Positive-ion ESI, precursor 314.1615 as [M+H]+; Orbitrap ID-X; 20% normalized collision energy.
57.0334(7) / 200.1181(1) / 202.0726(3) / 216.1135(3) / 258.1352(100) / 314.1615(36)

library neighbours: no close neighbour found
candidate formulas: C8H21ClFN9O (+0.2 ppm), C16H19N5O2 (+1.1 ppm), C16H27NOS2 (+2.6 ppm), C15H24ClN3O2 (-4.7 ppm); 12 CHNOPSFCl formulas within 5 ppm
formula: C16H19N5O2
smiles: CCC(=O)Nc1nonc1-c1nc2ccccc2n1CC(C)C
